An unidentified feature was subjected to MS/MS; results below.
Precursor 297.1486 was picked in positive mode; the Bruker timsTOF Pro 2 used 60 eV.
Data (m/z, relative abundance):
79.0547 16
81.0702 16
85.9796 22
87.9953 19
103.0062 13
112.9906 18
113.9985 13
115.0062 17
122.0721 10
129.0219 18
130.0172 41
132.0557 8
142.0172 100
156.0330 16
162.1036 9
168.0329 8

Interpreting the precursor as [M+H]+ gives M = 297.1486 - 1.0073, i.e. 296.1413 Da.
Elemental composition C14H21ClN4O (+3.2 ppm, RDBE 6), picked from 31 formulas within 10 ppm.
Interpretation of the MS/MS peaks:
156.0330 C6H7ClN3+, loss of C8H15NO
142.0172 C5H5ClN3+, loss of C9H17NO
130.0172 C4H5ClN3+, loss of C10H17NO
122.0721 C6H8N3+, loss of C8H14ClNO
115.0062 C4H4ClN2+, loss of C10H18N2O
113.9985 C4H3ClN2+, loss of C10H19N2O
112.9906 C4H2ClN2+, loss of C10H20N2O
81.0702 C6H9+, loss of C8H13ClN4O
79.0547 C6H7+, loss of C8H15ClN4O
Fragment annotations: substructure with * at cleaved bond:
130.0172 *N(*)c1ncncc1Cl
115.0062 *c1ncncc1Cl
113.9985 *c1ncncc1Cl
112.9906 *c1ncncc1Cl
Correct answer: CC(C)(CC1CCCN(c2ncncc2Cl)C1)C(N)=O with formula C14H21ClN4O
